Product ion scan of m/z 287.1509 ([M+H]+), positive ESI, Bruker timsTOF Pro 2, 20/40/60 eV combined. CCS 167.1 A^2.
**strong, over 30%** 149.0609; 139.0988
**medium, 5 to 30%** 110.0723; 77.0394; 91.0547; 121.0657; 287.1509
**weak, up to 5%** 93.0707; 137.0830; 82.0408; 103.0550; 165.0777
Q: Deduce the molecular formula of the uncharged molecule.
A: C15H18N4O2
Q: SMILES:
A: Cc1ccc(C(=O)N2CCC(c3nnc[nH]3)C2)c(O)c1C
